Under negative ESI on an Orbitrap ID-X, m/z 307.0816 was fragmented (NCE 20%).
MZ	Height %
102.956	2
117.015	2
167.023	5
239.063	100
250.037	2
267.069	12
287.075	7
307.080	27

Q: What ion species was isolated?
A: [M-H]-
Q: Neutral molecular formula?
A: C11H12F4N4O2
Q: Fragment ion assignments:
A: 287.075 C11H10F3N4O2-; 267.069 C11H9F2N4O2-; 167.023 C5H3F4N2-
Q: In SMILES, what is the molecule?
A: Cc1cc(C(=O)N2N=C(C(F)F)CC2(O)C(F)F)nn1C
